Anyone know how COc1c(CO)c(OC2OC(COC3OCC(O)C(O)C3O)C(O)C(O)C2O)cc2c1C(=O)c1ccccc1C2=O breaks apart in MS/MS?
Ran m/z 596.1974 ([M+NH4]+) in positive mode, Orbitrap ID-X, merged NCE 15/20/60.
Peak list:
INTERMEDIATE [5-30%]: 255.065 [C15H11O4+],447.129 [C22H23O10+],399.108 [C21H19O8+],239.071 [C15H11O3+],209.060 [C14H9O2+],181.065
DOMINANT [>30%]: 267.066 [C16H11O4+],285.076 [C16H13O5+]
